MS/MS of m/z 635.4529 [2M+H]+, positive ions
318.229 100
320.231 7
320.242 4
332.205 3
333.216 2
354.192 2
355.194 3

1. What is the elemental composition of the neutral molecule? C17H27N5O
2. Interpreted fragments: 318.229 C17H28N5O+
3. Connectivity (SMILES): Cc1nnc2n1CC(C(=O)N1CC=C(C(C)(C)C)CC1)N(C)C2
4. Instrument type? Bruker timsTOF Pro 2
5. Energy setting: 40 eV
6. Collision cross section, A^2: 272.8
